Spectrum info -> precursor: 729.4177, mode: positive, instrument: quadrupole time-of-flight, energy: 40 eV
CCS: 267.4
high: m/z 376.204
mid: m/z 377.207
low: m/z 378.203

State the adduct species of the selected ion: [2M+Na]+
Write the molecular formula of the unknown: C18H31N3O2S
Proposed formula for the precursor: C36H62N6NaO4S2+
